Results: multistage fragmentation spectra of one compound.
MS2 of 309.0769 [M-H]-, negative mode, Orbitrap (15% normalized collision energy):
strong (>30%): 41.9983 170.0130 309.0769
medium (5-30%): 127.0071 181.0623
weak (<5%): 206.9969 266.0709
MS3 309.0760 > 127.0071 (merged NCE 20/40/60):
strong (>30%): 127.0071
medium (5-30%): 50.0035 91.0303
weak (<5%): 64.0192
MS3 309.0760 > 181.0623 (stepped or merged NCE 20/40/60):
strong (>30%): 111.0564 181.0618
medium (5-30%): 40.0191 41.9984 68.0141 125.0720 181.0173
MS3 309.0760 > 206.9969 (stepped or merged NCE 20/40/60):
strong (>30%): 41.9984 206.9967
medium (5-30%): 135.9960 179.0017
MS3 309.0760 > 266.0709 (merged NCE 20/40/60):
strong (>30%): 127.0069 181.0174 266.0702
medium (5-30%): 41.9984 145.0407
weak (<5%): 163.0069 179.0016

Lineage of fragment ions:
C13H14ClN4O3- -(C8H10N2O3)-> C5H4ClN2-
C13H14ClN4O3- -(C5H5ClN2)-> C8H9N2O3-
C13H14ClN4O3- -(C4H10N2O)-> C9H4ClN2O2-
C13H14ClN4O3- -(CHNO)-> C12H13ClN3O2-
formula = C13H15ClN4O3
smiles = CC(C)N1C(=O)CC(NC(=O)Nc2cncc(Cl)c2)C1=O
